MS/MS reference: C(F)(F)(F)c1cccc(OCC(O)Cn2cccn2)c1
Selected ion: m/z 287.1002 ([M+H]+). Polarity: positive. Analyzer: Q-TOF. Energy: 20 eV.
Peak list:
Major, >30%	287.1006 [C13H14F3N2O2+], 125.0714 [C6H9N2O+]
Moderate, 5-30%	267.0943 [C13H13F2N2O2+], 201.0525 [C10H8F3O+], 199.0570 [C10H9F2O2+], 173.0576 [C9H8F3+]
Minor, <5%	181.0467, 175.0368 [C8H6F3O+], 153.0515 [C9H7F2+], 81.0452 [C4H5N2+], 69.0454 [C3H5N2+]
CCS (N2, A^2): 164.1
